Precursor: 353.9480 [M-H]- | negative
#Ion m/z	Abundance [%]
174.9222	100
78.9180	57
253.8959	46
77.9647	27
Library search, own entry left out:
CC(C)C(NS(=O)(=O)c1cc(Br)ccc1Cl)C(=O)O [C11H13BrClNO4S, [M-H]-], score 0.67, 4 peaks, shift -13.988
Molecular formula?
C10H14BrNO4S2
Fragment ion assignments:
253.8959 C5H5BrNO2S2-; 174.9222 C5H4BrS-; 78.9180 Br-; 77.9647 NO2S-
What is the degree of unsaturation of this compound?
4
Putative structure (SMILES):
Cc1cc(Br)c(S(=O)(=O)NC(C(=O)O)C(C)C)s1
Instrument:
Bruker timsTOF Pro 2
Energy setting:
40 eV
Collision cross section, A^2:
163.4
